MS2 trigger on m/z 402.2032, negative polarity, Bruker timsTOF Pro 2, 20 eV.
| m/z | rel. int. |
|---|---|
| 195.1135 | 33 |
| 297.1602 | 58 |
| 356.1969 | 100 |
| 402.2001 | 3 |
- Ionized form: [M+HCOO]-
- Molecular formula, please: C20H27N3O3
- Precursor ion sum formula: C21H28N3O5-
- Label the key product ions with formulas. 356.1969 C20H26N3O3-; 297.1602 C18H21N2O2-; 195.1135 C10H15N2O2-
- Proposed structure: CC(=O)NC(CC(=O)N1CC(=O)NC2CCCCC21)c1ccc(C)cc1
